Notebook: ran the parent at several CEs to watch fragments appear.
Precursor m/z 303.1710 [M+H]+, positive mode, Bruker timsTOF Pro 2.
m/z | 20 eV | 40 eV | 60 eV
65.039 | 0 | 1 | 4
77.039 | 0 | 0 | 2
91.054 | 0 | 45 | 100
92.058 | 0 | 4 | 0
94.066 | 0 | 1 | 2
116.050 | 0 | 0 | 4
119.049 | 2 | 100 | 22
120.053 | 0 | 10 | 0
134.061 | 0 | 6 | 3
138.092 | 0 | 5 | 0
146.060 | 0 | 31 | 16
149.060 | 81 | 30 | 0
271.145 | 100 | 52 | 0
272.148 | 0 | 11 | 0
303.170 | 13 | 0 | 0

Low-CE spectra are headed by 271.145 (C16H19N2O2+); high-CE spectra are headed by 91.054 (C7H7+).
Fragments	271.145 C16H19N2O2+; 149.060 C9H9O2+; 146.060 C9H8NO+; 119.049 C8H7O+; 91.054 C7H7+
Formula	C17H22N2O3
Smiles	COCc1ccccc1C(=O)N1CCC2(CC1)CNC(=O)C2
